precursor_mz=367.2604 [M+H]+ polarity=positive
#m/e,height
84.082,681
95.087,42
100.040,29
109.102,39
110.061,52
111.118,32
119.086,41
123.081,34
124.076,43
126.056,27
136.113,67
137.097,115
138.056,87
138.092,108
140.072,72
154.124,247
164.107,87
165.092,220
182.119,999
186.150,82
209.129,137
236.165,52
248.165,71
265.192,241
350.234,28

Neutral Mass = 366.2519
Formula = C20H34N2O4
Precursor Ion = C20H35N2O4+
Smiles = C1(CC(C)C)CC(C(=O)N2CCC(OCC3CCCO3)CC2)CC(=O)N1
Instrument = Bruker timsTOF Pro 2
Collision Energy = 40 eV
Ccs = 189.3
